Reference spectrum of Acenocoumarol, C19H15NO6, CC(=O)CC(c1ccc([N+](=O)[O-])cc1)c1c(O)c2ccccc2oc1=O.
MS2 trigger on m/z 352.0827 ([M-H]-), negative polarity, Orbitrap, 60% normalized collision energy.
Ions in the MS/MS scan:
145.029;1000 = C9H5O2-, 265.049;511 = C16H9O4-, 117.034;178 = C8H5O-, 161.024;85 = C9H5O3-, 45.993;35 = NO2-, 175.027;25 = C9H5NO3-
